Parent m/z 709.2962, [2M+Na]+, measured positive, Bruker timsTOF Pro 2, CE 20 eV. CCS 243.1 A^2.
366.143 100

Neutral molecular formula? C18H21N3O4. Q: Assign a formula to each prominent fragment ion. 366.143 C18H21N3NaO4+.
